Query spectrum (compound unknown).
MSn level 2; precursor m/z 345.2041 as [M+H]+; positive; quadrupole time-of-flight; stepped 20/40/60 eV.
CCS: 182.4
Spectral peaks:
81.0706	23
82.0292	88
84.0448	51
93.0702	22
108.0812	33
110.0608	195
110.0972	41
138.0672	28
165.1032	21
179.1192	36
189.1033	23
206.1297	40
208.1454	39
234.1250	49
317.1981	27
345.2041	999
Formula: C17H24N6O2
Smiles: CCc1nnc(C23CCCC2CN(C(=O)c2c(C)nnn2CC)C3)o1
